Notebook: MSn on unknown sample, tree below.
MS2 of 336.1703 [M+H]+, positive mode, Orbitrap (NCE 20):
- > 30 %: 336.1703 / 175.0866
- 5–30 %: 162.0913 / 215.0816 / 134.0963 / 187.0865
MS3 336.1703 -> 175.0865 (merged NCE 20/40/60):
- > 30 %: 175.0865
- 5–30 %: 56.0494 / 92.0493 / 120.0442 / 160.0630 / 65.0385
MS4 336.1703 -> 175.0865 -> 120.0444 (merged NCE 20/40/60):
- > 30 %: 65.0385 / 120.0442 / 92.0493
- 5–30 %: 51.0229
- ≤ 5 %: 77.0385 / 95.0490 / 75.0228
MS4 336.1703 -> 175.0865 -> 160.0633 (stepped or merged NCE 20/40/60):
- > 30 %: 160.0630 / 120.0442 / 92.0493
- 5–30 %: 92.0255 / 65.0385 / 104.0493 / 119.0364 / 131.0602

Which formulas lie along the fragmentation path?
C20H22N3O2+ -(C10H11NO)-> C10H11N2O+ -(C3H5N)-> C7H6NO+
C20H22N3O2+ -(C10H11NO)-> C10H11N2O+ -(CH3)-> C9H8N2O+
{"formula": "C20H21N3O2", "name": "N-ethyl-2-[(2-ethylquinazolin-4-yl)oxy]-N-phenylacetamide", "smiles": "O=C(COc1nc(CC)nc2ccccc12)N(CC)c1ccccc1"}
